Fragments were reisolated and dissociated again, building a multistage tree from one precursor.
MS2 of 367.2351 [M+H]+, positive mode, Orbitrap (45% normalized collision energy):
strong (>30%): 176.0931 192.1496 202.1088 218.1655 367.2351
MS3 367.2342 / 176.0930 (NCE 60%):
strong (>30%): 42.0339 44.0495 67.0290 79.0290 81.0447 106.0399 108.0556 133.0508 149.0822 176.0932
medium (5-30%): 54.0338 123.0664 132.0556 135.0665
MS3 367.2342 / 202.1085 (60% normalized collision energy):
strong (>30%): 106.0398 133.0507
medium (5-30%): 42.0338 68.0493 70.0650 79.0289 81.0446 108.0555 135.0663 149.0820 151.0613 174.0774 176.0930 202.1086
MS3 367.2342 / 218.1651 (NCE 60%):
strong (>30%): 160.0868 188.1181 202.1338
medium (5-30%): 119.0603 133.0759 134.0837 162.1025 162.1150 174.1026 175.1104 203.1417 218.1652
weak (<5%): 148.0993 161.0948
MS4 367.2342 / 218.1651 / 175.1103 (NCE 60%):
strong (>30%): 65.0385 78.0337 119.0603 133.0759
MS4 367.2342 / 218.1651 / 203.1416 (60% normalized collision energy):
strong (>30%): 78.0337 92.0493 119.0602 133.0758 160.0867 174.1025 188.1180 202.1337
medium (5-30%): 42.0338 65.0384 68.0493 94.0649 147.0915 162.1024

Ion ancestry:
C19H27N8+, minus C11H17N3 gives C8H10N5+
C19H27N8+, minus C9H15N3 gives C10H12N5+
C19H27N8+, minus C6H7N5 gives C13H20N3+, minus C3H7 gives C10H13N3+
C19H27N8+, minus C6H7N5 gives C13H20N3+, minus CH3 gives C12H17N3+
FORMULA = C19H26N8
SMILES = Cc1nc(N2CCN(c3ncnc4ncn(C)c34)CC2)cc(C(C)(C)C)n1
